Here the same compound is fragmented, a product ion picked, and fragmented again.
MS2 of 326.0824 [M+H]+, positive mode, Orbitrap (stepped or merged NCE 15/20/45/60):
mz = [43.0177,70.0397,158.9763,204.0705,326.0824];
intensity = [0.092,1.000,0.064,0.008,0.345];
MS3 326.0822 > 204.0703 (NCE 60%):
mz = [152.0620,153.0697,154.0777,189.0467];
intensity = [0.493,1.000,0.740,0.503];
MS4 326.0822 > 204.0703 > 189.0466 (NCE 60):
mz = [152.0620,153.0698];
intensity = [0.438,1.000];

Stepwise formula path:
C15H18Cl2N3O+ -(C2H5ClN3O)-> C13H13Cl+ -(CH3)-> C12H10Cl+
Formula	C15H17Cl2N3O
Class	Phenylpropanoids and polyketides > Cinnamyl alcohols
Smiles	CC(C)(C)C(O)C(=Cc1ccc(Cl)cc1Cl)n1cncn1
Name	Diniconazole
